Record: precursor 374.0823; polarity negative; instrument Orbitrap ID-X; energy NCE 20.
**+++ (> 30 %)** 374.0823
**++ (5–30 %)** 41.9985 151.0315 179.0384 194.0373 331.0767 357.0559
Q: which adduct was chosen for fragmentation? [M-H]-. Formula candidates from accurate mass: C16H15FN5O3P (-0.2 ppm), C17H15ClFN5O2 (-0.7 ppm), C16H23FNO2PS2 (+1.0 ppm), C18H19ClN3O2P (-2.0 ppm), C16H22ClNO5S (-3.1 ppm); 63 CHNOPSFCl formulas within 5 ppm. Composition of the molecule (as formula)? C17H15ClFN5O2. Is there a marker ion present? 41.9985 = cyanate. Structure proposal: CCc1nc2ccc(Cl)cn2c1C(=O)Nc1ccc(F)c(NC(N)=O)c1.
